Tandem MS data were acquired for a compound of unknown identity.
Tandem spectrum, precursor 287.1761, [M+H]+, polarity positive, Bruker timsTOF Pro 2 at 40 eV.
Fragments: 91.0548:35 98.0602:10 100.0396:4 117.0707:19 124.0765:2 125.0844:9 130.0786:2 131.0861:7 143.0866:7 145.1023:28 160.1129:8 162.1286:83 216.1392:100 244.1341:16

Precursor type [M+H]+; M(neutral) = 287.1761 - 1.0073 = 286.1688 Da.
The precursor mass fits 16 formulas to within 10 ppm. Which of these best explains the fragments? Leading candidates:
C8H24FN6O2P +2.0 ppm, 84%
C17H22N2O2 +2.4 ppm, 100%
C7H20F2N8O2 +3.8 ppm, 84%
C12H23ClN6 +5.4 ppm, 71%
C10H19FN8O +7.8 ppm, 99%
Tie-break: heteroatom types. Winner C17H22N2O2 (+2.4 ppm, RDBE 8); runner-up C10H19FN8O needs more element kinds.
The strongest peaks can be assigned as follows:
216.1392 C14H18NO+, loss of C3H5NO
162.1286 C11H16N+, loss of C6H7NO2
145.1023 C11H13+, loss of C6H10N2O2
117.0707 C9H9+, loss of C8H14N2O2
91.0548 C7H7+, loss of C10H16N2O2; benzyl/tropylium
Answer: C17H22N2O2, C1(Cc2ccccc2)CCN(C(=O)C2CC(=O)N(C)C2)C1
Similar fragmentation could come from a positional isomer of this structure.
